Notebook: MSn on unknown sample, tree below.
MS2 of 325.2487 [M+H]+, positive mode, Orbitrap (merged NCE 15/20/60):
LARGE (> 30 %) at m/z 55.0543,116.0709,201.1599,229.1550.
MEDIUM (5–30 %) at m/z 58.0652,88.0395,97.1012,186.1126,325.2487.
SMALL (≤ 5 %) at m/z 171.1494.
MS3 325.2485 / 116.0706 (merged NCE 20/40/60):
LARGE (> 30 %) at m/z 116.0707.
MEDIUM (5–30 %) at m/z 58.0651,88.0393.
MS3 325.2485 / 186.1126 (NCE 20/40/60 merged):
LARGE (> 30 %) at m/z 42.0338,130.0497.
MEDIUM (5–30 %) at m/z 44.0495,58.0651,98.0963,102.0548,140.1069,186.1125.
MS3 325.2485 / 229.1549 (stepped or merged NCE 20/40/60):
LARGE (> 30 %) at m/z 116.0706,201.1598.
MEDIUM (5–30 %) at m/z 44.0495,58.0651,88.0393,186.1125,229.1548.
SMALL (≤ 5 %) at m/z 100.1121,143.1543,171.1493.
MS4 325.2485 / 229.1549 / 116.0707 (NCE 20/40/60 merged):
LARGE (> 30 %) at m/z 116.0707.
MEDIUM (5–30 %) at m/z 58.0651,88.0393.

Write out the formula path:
C18H33N2O3+, minus C13H23NO gives C5H10NO2+
C18H33N2O3+, minus C9H17N gives C9H16NO3+
C18H33N2O3+, minus C7H12 gives C11H21N2O3+, minus C6H11NO gives C5H10NO2+
Formula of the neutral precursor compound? C18H32N2O3
Molecular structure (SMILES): CC(C)CC1C(=O)NCCCN1C(=O)COC1CCC(C)CC1
